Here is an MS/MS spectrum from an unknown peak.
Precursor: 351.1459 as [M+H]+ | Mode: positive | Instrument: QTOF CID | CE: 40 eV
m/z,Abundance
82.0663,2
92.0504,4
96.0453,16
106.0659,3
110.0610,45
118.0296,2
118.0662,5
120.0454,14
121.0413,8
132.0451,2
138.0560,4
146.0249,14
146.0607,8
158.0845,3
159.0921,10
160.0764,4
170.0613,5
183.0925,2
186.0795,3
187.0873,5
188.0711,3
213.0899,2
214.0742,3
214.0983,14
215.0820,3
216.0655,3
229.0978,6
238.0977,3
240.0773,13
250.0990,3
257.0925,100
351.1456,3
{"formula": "C19H18N4O3", "smiles": "o1nc(C)c(CC(=O)Nc2cccc(C(=O)Nc3cccnc3)c2)c1C"}
